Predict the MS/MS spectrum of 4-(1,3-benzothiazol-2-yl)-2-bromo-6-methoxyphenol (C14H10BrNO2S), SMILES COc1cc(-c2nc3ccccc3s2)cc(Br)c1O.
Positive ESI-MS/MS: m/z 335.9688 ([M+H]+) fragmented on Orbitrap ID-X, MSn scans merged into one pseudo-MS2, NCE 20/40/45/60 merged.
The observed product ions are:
109.0106/31  186.0372/14  214.0322/31[C12H8NOS+]  228.0479/23[C13H10NOS+]  256.0427/68[C14H10NO2S+]
257.0505/35[C14H11NO2S+]  320.9454/22[C13H8BrNO2S+]  335.9687/100[C14H11BrNO2S+]
